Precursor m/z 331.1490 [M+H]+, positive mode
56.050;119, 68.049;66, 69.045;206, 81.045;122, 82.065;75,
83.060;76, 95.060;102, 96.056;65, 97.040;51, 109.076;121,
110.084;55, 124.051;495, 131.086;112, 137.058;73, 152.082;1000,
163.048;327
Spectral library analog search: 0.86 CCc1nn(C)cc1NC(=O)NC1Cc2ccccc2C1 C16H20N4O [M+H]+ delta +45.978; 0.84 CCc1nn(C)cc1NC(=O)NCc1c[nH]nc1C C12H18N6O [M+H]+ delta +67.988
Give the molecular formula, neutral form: C13H17F3N6O
Write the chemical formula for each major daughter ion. 163.048 C6H6F3N2+, 152.082 C7H10N3O+, 124.051 C5H6N3O+, 109.076 C6H9N2+, 81.045 C4H5N2+
Key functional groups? urea; pyrazole; trifluoromethyl
Assigned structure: CCc1nn(C)cc1NC(=O)NCc1cc(C(F)(F)F)nn1C
Which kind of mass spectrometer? Orbitrap ID-X
Collision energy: NCE 60%
